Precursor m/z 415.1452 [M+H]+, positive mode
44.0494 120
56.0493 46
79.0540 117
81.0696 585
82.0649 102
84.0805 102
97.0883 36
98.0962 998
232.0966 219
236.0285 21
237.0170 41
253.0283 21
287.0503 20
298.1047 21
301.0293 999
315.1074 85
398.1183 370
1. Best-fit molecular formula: C17H20F6N2O3
2. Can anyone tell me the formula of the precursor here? C17H21F6N2O3+
3. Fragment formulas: 301.0293 C11H7F6O3+; 98.0962 C6H12N+; 81.0696 C6H9+
4. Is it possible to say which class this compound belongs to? Benzenoids > Benzene and substituted derivatives > Benzoic acids and derivatives
5. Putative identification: flecainide
6. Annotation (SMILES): O=C(NCC1CCCCN1)c1cc(OCC(F)(F)F)ccc1OCC(F)(F)F
7. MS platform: Orbitrap ID-X
8. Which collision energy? NCE 45
